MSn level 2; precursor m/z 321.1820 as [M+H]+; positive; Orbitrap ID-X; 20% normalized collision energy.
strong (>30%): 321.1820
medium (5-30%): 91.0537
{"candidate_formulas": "C18H20N6 (-0.7 ppm), C10H24N8O2S (+1.3 ppm), C16H29ClO4 (-2.2 ppm); 12 CHNOPSFCl formulas within 5 ppm", "formula": "C18H20N6", "fragments": "91.0537 C7H7+", "smiles": "C1C2CN(Cc3ccccc3)CC2CN1c1ncnc2[nH]ncc12"}
